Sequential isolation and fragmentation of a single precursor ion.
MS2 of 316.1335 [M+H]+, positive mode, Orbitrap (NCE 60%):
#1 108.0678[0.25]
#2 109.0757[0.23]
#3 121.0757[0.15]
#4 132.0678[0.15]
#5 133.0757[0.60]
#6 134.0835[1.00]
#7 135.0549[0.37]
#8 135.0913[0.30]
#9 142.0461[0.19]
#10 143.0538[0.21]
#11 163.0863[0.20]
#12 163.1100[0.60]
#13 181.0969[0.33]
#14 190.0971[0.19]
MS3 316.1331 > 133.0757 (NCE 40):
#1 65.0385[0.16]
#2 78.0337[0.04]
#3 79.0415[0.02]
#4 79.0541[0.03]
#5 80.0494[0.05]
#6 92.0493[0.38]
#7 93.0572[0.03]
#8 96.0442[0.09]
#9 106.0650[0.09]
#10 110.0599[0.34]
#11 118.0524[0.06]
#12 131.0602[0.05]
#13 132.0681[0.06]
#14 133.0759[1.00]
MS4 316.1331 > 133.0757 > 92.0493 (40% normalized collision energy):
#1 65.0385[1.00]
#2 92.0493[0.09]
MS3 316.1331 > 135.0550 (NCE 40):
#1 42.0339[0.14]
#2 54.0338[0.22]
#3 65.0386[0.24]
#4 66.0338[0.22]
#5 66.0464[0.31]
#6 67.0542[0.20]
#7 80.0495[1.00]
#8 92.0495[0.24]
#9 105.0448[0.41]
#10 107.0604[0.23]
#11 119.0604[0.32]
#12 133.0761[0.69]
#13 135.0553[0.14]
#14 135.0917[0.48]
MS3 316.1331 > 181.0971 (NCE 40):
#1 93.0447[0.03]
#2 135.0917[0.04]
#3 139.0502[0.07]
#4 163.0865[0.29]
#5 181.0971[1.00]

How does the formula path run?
C13H22N3O4S+ -(C5H13NO4S)-> C8H9N2+ -(C2H3N)-> C6H6N+
C13H22N3O4S+ -(C6H15NO3S)-> C7H7N2O+
C13H22N3O4S+ -(C4H9NO2S)-> C9H13N2O2+
- Which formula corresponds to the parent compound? C13H21N3O4S
- Resolved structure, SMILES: CCCS(=O)(=O)N1CCCC(c2nc(C(=O)O)c(C)[nH]2)C1
